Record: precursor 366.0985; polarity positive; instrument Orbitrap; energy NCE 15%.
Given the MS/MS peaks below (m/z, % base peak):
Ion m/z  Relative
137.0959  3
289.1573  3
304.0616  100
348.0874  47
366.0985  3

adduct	[M+H]+
candidate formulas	C13H13ClFN9O (-0.9 ppm), C15H18F3NO4S (+1.0 ppm), C12H17ClFN5O5 (+2.7 ppm); 58 CHNOPSFCl formulas within 5 ppm
formula	C15H18F3NO4S
fragments	348.0874 C15H17F3NO3S+, 304.0616 C13H13F3NO2S+
rdbe	6
smiles	CC(CC(=O)O)C1CCCN(S(=O)(=O)c2ccc(F)c(F)c2F)C1
